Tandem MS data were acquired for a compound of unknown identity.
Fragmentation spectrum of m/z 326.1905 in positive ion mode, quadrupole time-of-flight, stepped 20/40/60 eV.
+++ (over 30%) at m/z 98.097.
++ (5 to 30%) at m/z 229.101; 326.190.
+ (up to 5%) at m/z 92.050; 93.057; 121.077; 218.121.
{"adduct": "[M+H]+", "formula": "C16H27N3O2S", "smiles": "C1CCNCCC1N(CCS(=O)(=O)CC)Cc1ccccn1"}
